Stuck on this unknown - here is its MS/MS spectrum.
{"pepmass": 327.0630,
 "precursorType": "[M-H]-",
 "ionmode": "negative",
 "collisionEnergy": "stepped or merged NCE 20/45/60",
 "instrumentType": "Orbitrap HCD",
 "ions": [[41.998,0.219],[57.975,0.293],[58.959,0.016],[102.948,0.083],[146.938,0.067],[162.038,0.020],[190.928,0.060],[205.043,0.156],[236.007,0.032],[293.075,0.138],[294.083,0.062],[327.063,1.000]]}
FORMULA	C17H16N2OS2
GROUPS	thioether; benzene ring; thiophene; pyrimidine
SMILES	O=c1[nH]c(SCc2ccccc2)nc2sc3c(c12)CCCC3
